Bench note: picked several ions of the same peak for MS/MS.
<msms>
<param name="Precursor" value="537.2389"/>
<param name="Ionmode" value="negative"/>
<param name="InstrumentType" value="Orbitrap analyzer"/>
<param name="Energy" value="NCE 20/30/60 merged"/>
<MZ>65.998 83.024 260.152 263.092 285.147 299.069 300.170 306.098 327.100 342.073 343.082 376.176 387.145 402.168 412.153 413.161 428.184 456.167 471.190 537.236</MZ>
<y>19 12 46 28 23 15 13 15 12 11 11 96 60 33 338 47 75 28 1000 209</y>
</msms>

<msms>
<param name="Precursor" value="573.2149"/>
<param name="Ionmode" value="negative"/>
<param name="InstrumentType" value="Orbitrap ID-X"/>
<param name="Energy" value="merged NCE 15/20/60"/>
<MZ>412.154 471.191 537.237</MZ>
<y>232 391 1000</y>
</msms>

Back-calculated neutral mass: 538.2462 from 537.2389 as [M-H]-, 538.2455 from 573.2149 as [M+Cl]-.
FORMULA: C28H35ClN6O3
FRAGMENTS: from the [M+Cl]- precursor, 537.237 C28H34ClN6O3-, 471.191 C23H28ClN6O3-, 412.154 C21H23ClN5O2-
SMILES: COc1c(Nc2ncc(Cl)c(NC3C4C=CC(C4)C3C(N)=O)n2)ccc2c1CCC(N1CCOCC1)CC2
